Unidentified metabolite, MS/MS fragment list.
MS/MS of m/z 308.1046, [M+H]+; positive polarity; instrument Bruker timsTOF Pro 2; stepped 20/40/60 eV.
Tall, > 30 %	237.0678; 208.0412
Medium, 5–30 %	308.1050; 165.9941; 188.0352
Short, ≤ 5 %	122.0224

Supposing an [M+H]+ ion, M works out to 308.1046 - 1.0073 = 307.0973 Da.
Mass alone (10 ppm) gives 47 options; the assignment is C12H16F3N3OS, error +2.3 ppm, RDBE 5.
My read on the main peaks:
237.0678 C9H12F3N2S+, loss of C3H5NO
208.0412 C8H9F3NS+, loss of C4H8N2O
165.9941 C5H3F3NS+, loss of C7H14N2O
Bond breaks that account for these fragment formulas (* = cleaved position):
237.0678 *N1CCCC(c2nc(C(F)(F)F)cs2)C1
165.9941 *C(*)c1nc(C(F)(F)F)cs1
Record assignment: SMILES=CC(N)C(=O)N1CCCC(c2nc(C(F)(F)F)cs2)C1; formula=C12H16F3N3OS
Similar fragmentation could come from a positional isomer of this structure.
